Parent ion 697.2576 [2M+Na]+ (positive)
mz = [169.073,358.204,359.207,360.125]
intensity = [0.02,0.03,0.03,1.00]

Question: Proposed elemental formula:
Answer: C18H16FN5O
Question: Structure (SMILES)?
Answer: O=C(c1cn(-c2ccc(F)cc2)nn1)N1CCCC1c1ccccn1
Question: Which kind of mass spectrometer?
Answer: Bruker timsTOF Pro 2
Question: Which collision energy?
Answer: 40 eV
Question: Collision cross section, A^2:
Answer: 272.3
